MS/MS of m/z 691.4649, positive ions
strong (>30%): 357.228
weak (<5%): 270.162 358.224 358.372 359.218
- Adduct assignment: [2M+Na]+
- Monoisotopic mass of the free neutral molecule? 334.2369
- Elemental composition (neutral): C18H30N4O2
- Which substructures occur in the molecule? amide; alcohol; tertiary amine; piperidine; pyrazole
- Write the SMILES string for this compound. CN(C)C(=O)CC1(O)CCCN(Cc2ccn(C3CCCC3)n2)C1
- Instrument: Bruker timsTOF Pro 2
- CE: 40 eV
- Collision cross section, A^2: 255.8
